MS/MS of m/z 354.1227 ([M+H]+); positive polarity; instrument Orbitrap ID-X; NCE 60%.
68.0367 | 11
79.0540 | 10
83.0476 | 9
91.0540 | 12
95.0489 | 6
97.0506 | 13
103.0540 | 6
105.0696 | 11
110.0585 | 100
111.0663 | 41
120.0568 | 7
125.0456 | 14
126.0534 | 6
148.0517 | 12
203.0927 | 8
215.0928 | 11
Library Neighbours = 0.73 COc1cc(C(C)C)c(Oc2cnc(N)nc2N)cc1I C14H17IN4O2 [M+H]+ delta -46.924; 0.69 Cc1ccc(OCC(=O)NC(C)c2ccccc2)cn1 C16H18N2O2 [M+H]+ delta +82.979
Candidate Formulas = C14H19N5O4S (-1.0 ppm), C19H19ClF3N (-1.1 ppm), C13H22F2N3O2PS (+4.5 ppm); 41 CHNOPSFCl formulas within 5 ppm
Formula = C14H19N5O4S
Fragments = 125.0456 C4H5N4O+, 111.0663 C4H7N4+, 110.0585 C4H6N4+
Name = Gefapixant
Smiles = COc1cc(C(C)C)c(Oc2cnc(N)nc2N)cc1S(N)(=O)=O
